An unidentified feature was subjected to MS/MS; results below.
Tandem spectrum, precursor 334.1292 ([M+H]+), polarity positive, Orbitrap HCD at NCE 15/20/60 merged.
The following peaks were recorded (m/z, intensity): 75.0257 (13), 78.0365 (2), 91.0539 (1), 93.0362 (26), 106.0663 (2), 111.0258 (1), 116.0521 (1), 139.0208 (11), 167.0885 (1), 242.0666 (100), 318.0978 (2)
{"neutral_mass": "333.1219", "precursor_ion": "C17H24NO2SSi+", "fragments": "242.0666 C10H16NO2SSi+", "neutral_losses": "C7H8 (toluene) to 242.0666", "formula": "C17H23NO2SSi", "rdbe": "8", "groups": "sulfonamide; benzene ring", "smiles": "Cc1ccc(S(=O)(=O)NC[Si](C)(C)Cc2ccccc2)cc1"}
